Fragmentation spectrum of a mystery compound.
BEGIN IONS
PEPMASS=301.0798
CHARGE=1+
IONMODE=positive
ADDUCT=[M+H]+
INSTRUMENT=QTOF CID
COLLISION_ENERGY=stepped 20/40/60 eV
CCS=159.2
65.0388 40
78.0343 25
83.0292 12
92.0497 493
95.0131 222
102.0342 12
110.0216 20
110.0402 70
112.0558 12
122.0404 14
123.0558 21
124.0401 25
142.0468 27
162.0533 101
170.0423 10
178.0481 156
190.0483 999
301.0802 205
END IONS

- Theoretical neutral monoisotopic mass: 300.0722
- Which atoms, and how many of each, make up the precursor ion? C13H12F3N2O3+
- Exercise: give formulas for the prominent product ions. 190.0483 C8H7F3NO+, 178.0481 C7H7F3NO+, 162.0533 C7H7F3N+, 95.0131 C5H3O2+, 92.0497 C6H6N+
- m/z 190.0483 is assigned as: C8H7F3NO+
- The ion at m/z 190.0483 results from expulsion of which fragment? C5H5NO2
- Molecular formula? C13H11F3N2O3
- Unsaturation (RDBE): 8
- Substructures: amide; pyridine; furan; trifluoromethyl
- Top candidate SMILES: O=C(NCc1cccnc1OCC(F)(F)F)c1ccoc1
